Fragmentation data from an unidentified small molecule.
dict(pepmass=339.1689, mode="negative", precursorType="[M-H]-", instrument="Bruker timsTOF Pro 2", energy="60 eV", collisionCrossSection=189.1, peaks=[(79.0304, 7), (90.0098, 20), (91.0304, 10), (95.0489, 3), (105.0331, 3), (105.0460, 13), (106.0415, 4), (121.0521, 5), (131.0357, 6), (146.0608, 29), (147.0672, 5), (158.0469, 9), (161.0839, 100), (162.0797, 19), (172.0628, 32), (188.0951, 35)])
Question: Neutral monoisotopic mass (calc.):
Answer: 340.1760
Question: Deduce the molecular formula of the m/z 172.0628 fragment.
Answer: C8H6N5-
Question: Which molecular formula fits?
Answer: C16H20N8O
Question: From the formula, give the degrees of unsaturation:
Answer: 11
Question: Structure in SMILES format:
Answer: Cc1cc(N2CCC(Nc3nc(C)nc4c3cnn4C)C2=O)n(C)n1
